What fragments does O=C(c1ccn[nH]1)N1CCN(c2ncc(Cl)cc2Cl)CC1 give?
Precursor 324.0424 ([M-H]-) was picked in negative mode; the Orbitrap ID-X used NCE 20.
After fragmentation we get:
Strong (30-100%) | 136.051 160.968 229.989 324.043
Medium (5-30%) | 41.998 162.067
